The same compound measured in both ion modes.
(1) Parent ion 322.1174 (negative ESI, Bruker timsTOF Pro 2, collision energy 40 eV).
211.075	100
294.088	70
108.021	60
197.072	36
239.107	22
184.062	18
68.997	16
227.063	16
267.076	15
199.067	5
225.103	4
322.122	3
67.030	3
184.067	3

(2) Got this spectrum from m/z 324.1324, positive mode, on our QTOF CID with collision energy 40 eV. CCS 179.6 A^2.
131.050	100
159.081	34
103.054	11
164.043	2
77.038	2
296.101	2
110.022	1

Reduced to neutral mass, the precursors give 323.1247 from 322.1174 as [M-H]-, 323.1251 from 324.1324 as [M+H]+.
Formula: C16H16F3N3O
Fragments: from the [M-H]- precursor, 294.088 C14H11F3N3O-, 267.076 C13H10F3N2O-, 197.072 C12H9N2O-, 108.021 C4H2N3O-, 68.997 CF3-
Smiles: O=C(Nc1cnn(CC(F)(F)F)c1)c1ccc(C2CCC2)cc1
